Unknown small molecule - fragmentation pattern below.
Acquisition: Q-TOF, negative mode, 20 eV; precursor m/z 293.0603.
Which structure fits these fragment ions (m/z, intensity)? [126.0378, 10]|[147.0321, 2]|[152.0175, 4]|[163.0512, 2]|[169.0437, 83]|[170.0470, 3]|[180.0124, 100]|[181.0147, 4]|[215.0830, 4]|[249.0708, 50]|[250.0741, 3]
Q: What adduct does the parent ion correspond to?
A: [M-H]-
Q: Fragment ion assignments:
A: 249.0708 C12H13N2O2S-; 169.0437 C7H9N2OS-; 126.0378 C6H8NS-
Q: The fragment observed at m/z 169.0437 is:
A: C7H9N2OS-
Q: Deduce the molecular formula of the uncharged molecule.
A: C13H14N2O4S
Q: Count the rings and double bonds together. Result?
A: 8
Q: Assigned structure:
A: CC(C)c1ncc(C(=O)NCc2ccc(C(=O)O)o2)s1
Q: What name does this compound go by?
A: 5-({[2-(propan-2-yl)-1,3-thiazol-5-yl]formamido}methyl)furan-2-carboxylic acid
